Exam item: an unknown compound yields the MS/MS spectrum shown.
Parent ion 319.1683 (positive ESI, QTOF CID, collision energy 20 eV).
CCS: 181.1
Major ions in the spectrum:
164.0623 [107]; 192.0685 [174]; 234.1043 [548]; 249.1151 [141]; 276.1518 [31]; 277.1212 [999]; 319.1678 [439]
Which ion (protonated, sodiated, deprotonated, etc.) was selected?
[M+H]+
Write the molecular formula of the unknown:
C15H19FN6O
Structural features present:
amide, aniline nitrogen, benzene ring, aryl fluoride
Output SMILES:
CC(C)n1nnnc1-c1ccc(NCC(=O)NC2CC2)cc1F
Assigned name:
N-cyclopropyl-2-({3-fluoro-4-[1-(propan-2-yl)-1H-1,2,3,4-tetrazol-5-yl]phenyl}amino)acetamide
